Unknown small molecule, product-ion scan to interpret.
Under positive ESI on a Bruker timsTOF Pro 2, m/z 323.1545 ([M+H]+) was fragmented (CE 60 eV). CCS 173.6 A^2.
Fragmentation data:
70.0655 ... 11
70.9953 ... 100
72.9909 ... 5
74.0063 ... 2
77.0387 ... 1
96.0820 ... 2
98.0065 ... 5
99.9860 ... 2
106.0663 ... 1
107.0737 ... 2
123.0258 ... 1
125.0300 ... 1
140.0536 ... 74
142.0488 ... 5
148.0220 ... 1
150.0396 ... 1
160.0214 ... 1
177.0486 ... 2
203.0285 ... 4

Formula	C15H22N4O2S
Smiles	COC1CC(c2nc(C)no2)N(Cc2csc(C(C)C)n2)C1
